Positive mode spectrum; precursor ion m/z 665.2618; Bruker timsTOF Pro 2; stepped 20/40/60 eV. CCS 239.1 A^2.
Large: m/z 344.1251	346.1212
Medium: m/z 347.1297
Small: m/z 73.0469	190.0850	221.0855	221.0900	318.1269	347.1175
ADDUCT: [2M+Na]+
FORMULA: C15H20ClN5O
SMILES: c1ccnn1CC1CCCN1C(=O)Cn1nc(C)c(Cl)c1C
